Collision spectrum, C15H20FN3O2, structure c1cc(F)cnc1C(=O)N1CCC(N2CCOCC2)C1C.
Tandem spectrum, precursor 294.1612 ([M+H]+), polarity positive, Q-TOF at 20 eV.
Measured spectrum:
Intense [30-100%]: [294.162 [C15H21FN3O2+] 207.094 [C11H12FN2O+]]
Moderate [5-30%]: [189.082 [C11H10FN2+] 154.123 [C9H16NO+] 124.020 [C6H3FNO+]]
Faint [0-5%]: [266.131 [C13H17FN3O2+] 153.047 [C7H6FN2O+]]
Ion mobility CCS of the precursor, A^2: 168.7
